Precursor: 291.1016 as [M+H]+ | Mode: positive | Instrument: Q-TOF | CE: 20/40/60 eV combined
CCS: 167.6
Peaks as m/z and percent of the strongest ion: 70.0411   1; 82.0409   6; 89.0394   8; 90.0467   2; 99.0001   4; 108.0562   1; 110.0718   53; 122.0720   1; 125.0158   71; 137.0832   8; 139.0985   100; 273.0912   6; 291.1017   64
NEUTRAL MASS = 290.0934
CANDIDATE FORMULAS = C7H14F4N6S (+2.2 ppm), C14H15ClN4O (+3.0 ppm), C7H17F2N4O4P (-4.2 ppm), C10H19N4O2PS (-8.0 ppm), C11H19ClN4OS (-8.6 ppm); 46 CHNOPSFCl formulas within 10 ppm
FORMULA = C14H15ClN4O
FRAGMENTS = 273.0912 C14H14ClN4+; 139.0985 C6H11N4+; 125.0158 C7H6Cl+; 110.0718 C5H8N3+; 89.0394 C7H5+; 82.0409 C3H4N3+
NEUTRAL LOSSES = H2O (water) to 273.0912
DIAGNOSTIC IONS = 125.0158 = chlorobenzyl
SMILES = O=C(Cc1ccc(Cl)cc1)N1CCC(c2nnc[nH]2)C1
